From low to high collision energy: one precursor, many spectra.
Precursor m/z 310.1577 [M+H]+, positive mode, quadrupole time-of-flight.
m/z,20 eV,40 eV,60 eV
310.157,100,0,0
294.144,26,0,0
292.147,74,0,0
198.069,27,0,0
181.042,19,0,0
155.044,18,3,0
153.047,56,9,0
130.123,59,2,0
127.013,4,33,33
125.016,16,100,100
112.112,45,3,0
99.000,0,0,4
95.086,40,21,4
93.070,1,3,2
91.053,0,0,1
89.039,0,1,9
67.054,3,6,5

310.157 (C17H25ClNO2+) is most intense at low collision energy but is overtaken by 125.016 (C7H6Cl+) at high collision energy.
Fragment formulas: 292.147 C17H23ClNO+, 198.069 C10H13ClNO+, 181.042 C10H10ClO+, 153.047 C9H10Cl+, 130.123 C7H16NO+, 125.016 C7H6Cl+, 112.112 C7H14N+, 95.086 C7H11+. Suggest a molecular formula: C17H24ClNO2. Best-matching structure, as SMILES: CC(Cc1cccc(Cl)c1)C(=O)NCC1(CCO)CCC1. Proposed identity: 3-(3-chlorophenyl)-N-{[1-(2-hydroxyethyl)cyclobutyl]methyl}-2-methylpropanamide.
